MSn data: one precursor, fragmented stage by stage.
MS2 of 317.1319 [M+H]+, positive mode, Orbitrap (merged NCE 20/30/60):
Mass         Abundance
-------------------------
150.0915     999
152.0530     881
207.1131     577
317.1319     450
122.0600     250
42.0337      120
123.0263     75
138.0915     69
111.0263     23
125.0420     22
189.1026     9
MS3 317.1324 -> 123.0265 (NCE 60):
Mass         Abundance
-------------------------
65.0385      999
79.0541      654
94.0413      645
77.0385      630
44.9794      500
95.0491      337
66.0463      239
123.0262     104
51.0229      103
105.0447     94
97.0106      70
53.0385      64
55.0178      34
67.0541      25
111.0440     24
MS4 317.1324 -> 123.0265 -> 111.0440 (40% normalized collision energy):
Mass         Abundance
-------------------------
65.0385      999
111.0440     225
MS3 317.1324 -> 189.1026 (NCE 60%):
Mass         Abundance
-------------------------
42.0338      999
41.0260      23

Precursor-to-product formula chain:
C17H21N2O2S+ -(C10H14N2O2)-> C7H7S+
C17H21N2O2S+ -(C6H8OS)-> C11H13N2O+
Q: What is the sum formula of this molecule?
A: C17H20N2O2S
Q: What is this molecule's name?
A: N-(4-ethoxyphenyl)-2-{4H,5H,6H,7H-thieno[3,2-c]pyridin-5-yl}acetamide
Q: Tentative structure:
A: CCOc1ccc(NC(=O)CN2CCc3sccc3C2)cc1
